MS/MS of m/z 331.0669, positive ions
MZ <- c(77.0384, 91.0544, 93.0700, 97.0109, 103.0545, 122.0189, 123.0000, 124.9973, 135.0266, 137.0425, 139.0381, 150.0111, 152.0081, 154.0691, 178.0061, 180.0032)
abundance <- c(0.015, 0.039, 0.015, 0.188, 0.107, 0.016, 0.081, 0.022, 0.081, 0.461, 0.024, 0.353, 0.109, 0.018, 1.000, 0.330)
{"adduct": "[M+H]+", "formula": "C17H15ClN2OS", "name": "3-chloro-2-{3-[(thiophen-3-yl)methyl]azetidine-1-carbonyl}-1H-indole", "smiles": "O=C(c1[nH]c2ccccc2c1Cl)N1CC(Cc2ccsc2)C1", "instrument": "Bruker timsTOF Pro 2", "collision_energy": "40 eV", "ccs": "172.2"}
